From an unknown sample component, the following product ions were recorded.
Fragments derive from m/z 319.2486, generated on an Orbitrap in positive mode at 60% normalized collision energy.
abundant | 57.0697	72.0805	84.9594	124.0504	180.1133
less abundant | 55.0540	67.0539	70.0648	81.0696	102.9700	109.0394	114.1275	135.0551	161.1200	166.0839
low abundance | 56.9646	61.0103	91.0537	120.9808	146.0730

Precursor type [M+H]+; M(neutral) = 319.2486 - 1.0073 = 318.2413 Da.
My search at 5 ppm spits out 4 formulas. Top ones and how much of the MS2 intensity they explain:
C18H38S2 -0.5 ppm, 23%
C18H30N4O -2.0 ppm, 83%
C17H34O5 +2.2 ppm, 22%
C11H27FN10 +2.8 ppm, 40%
The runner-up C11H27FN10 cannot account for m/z 180.1133, which C18H30N4O explains as C9H14N3O+.
Top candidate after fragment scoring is C18H30N4O at -2.0 ppm with RDBE 6.
Working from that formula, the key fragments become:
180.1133 C9H14N3O+, loss of C9H17N
124.0504 C5H6N3O+, loss of C13H25N
81.0696 C6H9+, loss of C12H22N4O
72.0805 C4H10N+, loss of C14H21N3O
70.0648 C4H8N+, loss of C14H23N3O
57.0697 C4H9+, loss of C14H22N4O; butyl cation
55.0540 C4H7+, loss of C14H24N4O
Observed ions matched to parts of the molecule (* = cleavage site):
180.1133 *C(=O)Nc1cc(C(C)(C)C)nn1C
124.0504 *C(=O)Nc1cc(*)nn1C
81.0696 *C(C)C1(*)CCC1
57.0697 *C(C)(C)C
Note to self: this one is C1CCC12CN(C(=O)Nc1cc(C(C)(C)C)nn1C)CCC2C, C18H30N4O.
